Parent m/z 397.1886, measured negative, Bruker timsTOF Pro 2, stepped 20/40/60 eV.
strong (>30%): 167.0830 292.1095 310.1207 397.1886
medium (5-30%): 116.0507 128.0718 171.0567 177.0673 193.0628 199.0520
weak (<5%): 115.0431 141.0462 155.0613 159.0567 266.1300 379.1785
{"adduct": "[M-H]-", "neutral_mass": "398.1954", "precursor_ion": "C21H25N4O4-", "formula": "C21H26N4O4", "rdbe": "11", "smiles": "c1ccc2[nH]c(C(=O)NCC(=O)N3CCCCC3C(=O)N3CCOCC3)cc2c1"}
